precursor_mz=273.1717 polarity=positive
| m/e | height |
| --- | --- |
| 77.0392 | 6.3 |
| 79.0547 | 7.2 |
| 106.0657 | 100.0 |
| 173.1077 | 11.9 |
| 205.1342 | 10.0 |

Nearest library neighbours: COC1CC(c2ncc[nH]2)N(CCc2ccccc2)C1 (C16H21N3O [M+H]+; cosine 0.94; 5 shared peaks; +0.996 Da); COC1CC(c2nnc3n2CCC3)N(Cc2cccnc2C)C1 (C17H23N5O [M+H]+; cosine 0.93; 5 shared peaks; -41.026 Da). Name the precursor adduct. [M+H]+. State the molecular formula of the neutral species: C15H20N4O. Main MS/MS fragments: 205.1342 C12H17N2O+, 173.1077 C11H13N2+, 106.0657 C7H8N+. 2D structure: C1(c2ncc[nH]2)CC(OC)CN1Cc1cncc(C)c1. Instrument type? Bruker timsTOF Pro 2. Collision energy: 40 eV. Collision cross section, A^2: 230.2.
